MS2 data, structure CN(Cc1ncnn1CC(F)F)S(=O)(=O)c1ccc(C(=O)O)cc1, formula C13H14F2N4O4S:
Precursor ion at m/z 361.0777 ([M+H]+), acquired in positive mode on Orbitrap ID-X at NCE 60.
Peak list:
184.9904 14 C7H5O4S+
149.0345 100
139.0389 79
121.0282 46 C7H5O2+
95.0489 30 C6H7O+
87.0350 25
65.0383 94
60.0241 45
